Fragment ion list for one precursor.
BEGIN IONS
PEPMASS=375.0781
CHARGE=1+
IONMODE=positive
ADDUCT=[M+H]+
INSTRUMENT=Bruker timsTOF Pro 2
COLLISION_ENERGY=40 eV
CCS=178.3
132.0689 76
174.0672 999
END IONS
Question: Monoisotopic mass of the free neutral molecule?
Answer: 374.0701
Question: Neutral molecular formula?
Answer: C18H16Cl2N4O
Question: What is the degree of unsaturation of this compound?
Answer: 12
Question: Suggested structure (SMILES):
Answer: C(=O)(NCc1ccn2ccnc2c1)N1CCc2cc(Cl)cc(Cl)c2C1
Question: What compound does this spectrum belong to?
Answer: 6,8-dichloro-N-({imidazo[1,2-a]pyridin-7-yl}methyl)-1,2,3,4-tetrahydroisoquinoline-2-carboxamide
